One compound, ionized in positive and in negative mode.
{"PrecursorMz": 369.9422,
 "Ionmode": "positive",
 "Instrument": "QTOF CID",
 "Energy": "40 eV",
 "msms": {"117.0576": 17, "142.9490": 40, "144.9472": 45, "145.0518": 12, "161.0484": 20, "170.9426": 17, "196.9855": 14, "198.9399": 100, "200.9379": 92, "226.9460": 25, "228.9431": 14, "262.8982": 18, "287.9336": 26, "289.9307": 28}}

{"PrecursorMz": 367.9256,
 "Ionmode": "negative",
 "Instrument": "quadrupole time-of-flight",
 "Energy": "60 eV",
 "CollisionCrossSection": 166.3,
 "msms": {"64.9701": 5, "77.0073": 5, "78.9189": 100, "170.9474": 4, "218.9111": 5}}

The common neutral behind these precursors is 368.9349 from 369.9422 as [M+H]+; 368.9329 from 367.9256 as [M-H]-.
1. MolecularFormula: C10H12BrNO5S2
2. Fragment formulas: from the [M+H]+ precursor, 287.9336 C9H7BrNO3S+; 262.8982 C7H4BrO4S+; 198.9399 C7H4BrO2+
3. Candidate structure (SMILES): CS(=O)CCNS(=O)(=O)c1cc(Br)cc(C(=O)O)c1
